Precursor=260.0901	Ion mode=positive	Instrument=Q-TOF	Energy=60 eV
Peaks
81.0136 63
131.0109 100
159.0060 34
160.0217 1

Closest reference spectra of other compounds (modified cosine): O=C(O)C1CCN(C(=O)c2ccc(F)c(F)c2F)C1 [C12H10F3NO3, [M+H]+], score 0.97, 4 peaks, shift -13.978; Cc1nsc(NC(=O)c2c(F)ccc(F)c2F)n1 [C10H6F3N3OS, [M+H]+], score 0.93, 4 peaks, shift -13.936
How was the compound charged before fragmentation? [M+H]+
How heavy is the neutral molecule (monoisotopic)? 259.0820
Molecular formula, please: C12H12F3NO2
Major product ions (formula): 159.0060 C7H2F3O+, 131.0109 C6H2F3+
Seeing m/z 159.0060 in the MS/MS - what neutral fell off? C5H11NO
Which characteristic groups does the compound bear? amide; benzene ring; aryl fluoride
Identify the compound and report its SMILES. O1CCC(NC(=O)c2c(F)ccc(F)c2F)C1C
